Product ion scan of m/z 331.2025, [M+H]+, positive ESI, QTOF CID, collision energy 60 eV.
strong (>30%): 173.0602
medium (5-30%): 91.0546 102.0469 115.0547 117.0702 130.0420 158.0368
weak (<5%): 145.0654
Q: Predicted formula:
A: C19H26N2O3
Q: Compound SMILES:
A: CCc1ccc2occ(C(=O)N3CCCC(O)(CN(C)C)C3)c2c1
